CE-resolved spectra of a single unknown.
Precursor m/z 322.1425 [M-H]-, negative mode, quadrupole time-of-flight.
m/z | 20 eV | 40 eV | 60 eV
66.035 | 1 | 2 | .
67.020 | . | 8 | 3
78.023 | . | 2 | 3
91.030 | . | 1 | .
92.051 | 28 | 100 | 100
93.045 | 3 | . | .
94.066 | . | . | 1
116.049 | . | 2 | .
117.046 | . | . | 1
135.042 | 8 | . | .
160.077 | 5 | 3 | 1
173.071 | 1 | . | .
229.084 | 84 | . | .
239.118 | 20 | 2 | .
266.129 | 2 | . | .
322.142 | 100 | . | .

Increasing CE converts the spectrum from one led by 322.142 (C16H16N7O-) to one led by 92.051 (C6H6N-).
Question: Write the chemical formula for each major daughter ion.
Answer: 229.084 C10H9N6O-, 92.051 C6H6N-
Question: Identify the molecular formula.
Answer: C16H17N7O
Question: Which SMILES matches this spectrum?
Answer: O=C(Nc1ccccc1)C1CCCN(c2ccc3nnnn3n2)C1
Question: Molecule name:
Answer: N-phenyl-1-{[1,2,3,4]tetrazolo[1,5-b]pyridazin-6-yl}piperidine-3-carboxamide
